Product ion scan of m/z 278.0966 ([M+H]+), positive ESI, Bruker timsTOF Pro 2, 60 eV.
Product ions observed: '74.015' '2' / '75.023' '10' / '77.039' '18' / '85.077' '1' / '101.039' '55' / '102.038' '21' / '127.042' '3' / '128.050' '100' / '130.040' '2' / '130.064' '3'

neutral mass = 277.0885
precursor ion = C13H16N3O2S+
fragments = 130.064 C9H8N+; 128.050 C9H6N+; 127.042 C9H5N+; 77.039 C6H5+
diagnostic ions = 77.039 = phenyl
formula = C13H15N3O2S
rdbe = 8
groups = primary amine; sulfonamide; benzene ring; pyridine; pyrrolidine
smiles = NC1CCN(S(=O)(=O)c2cccc3ncccc23)C1
